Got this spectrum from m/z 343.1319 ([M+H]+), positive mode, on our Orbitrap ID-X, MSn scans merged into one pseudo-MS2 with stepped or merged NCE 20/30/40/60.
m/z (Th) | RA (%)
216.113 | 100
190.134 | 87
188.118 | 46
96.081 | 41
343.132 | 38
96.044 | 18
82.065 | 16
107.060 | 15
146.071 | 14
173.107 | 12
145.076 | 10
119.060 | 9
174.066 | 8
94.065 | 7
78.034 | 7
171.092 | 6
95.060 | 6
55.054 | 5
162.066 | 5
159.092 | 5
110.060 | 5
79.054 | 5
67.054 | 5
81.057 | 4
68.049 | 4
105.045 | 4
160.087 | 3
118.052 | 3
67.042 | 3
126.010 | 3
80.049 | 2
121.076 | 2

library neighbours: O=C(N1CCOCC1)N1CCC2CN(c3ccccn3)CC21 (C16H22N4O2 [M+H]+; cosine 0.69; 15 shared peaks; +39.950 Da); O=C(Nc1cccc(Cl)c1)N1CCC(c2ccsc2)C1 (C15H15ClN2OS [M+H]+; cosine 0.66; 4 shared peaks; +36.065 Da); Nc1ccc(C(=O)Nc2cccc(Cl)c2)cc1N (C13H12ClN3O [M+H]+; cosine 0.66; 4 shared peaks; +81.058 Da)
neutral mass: 342.1247
formula: C18H19ClN4O
smiles: O=C(Nc1ccccc1Cl)N1CCC2CN(c3ccccn3)CC21
name: N-(2-chlorophenyl)-5-(pyridin-2-yl)-octahydropyrrolo[3,4-b]pyrrole-1-carboxamide
